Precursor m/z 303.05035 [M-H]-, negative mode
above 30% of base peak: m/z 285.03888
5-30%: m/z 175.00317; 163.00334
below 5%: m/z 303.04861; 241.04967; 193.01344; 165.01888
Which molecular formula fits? C15H12O7
Can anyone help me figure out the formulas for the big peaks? 285.03888 C15H9O6-; 175.00317 C9H3O4-; 163.00334 C8H3O4-
Double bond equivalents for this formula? 10
Instrument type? Orbitrap ID-X
Which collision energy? NCE 15
